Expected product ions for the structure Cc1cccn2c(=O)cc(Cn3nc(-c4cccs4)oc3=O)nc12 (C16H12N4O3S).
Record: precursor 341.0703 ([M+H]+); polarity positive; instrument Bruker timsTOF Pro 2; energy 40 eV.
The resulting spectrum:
x: [92.050, 119.061, 132.069, 133.076, 134.007, 146.084, 159.056, 160.088, 170.072, 171.079, 172.064, 198.067, 199.074, 252.059, 264.101, 297.081]
rel_int: [68, 22, 14, 14, 40, 12, 26, 56, 26, 17, 15, 52, 100, 38, 19, 31]
Collision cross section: 176.0
